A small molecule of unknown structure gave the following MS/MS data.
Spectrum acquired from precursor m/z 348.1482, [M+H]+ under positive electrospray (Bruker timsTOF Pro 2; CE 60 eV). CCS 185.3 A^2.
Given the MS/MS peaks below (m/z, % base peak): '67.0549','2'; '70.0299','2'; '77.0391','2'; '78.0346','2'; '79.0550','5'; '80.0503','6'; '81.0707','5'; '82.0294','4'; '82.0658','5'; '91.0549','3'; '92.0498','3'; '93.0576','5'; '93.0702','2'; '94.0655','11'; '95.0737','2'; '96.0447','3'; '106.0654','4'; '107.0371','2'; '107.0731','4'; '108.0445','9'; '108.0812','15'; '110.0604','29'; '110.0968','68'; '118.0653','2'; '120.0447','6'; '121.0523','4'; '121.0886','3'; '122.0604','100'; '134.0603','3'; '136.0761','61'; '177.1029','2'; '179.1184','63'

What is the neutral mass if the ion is [M+H]+? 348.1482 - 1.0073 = 347.1409 Da.
Candidates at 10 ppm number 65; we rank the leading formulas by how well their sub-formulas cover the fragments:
C13H19F2N5O4 +1.2 ppm, 100%
C16H21N5O2S -1.9 ppm, 100%
C18H22ClN3O2 +2.5 ppm, 100%
Fragment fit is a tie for C18H22ClN3O2 and C13H19F2N5O4. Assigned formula C18H22ClN3O2 (+2.5 ppm, RDBE 9).
Product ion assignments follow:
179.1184 C10H15N2O+, loss of C8H8ClNO
136.0761 C8H10NO+, loss of C10H13ClN2O
122.0604 C7H8NO+, loss of C11H15ClN2O
110.0968 C7H12N+, loss of C11H11ClN2O2
110.0604 C6H8NO+, loss of C12H15ClN2O
108.0812 C7H10N+, loss of C11H13ClN2O2
108.0445 C6H6NO+, loss of C12H17ClN2O
94.0655 C6H8N+, loss of C12H15ClN2O2
80.0503 C5H6N+, loss of C13H17ClN2O2
Best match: Cc1cc(Cl)ccc1NC(=O)C(C)N1CCC(c2ncco2)CC1 [C18H22ClN3O2]
